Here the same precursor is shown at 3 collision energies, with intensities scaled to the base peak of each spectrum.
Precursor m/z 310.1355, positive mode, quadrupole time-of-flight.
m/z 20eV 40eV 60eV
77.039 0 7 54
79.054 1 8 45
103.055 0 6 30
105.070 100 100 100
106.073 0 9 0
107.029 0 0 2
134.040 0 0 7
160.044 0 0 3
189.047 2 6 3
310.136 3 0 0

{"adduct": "[M+H]+", "formula": "C18H16FN3O", "smiles": "Cc1cccc(CNC(=O)c2ccn(-c3ccccc3F)n2)c1", "name": "1-(2-fluorophenyl)-N-[(3-methylphenyl)methyl]-1H-pyrazole-3-carboxamide"}
